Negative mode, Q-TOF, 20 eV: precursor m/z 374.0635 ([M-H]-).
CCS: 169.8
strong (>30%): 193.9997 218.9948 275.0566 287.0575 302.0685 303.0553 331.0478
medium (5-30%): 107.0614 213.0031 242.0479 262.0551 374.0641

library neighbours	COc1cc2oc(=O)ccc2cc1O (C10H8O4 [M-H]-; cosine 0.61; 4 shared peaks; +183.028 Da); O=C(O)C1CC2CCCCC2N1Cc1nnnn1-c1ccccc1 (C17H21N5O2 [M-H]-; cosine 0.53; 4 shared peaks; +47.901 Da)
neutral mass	375.0710
candidate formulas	C14H13ClF3N5O2 (-0.6 ppm), C12H9F4N7O3 (+1.3 ppm), C14H18ClF4NO2S (+6.6 ppm); 146 CHNOPSFCl formulas within 10 ppm
formula	C14H13ClF3N5O2
smiles	O=C(O)C1CCCN1Cc1nnnn1-c1ccc(Cl)cc1C(F)(F)F
name	(2R)-1-({1-[4-chloro-2-(trifluoromethyl)phenyl]-1H-1,2,3,4-tetrazol-5-yl}methyl)pyrrolidine-2-carboxylic acid
